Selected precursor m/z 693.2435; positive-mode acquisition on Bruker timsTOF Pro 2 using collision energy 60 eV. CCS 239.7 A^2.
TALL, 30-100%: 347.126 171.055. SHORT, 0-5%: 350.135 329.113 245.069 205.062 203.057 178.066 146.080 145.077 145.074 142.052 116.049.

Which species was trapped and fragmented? [2M+H]+. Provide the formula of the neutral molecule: C18H14N6O2. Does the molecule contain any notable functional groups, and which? amide; benzene ring; pyrazole. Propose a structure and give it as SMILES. O=C(Nc1ccc(-c2n[nH]c(=O)[nH]2)cc1)c1ccn(-c2ccccc2)n1. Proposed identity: N-[4-(5-oxo-4,5-dihydro-1H-1,2,4-triazol-3-yl)phenyl]-1-phenyl-1H-pyrazole-3-carboxamide.
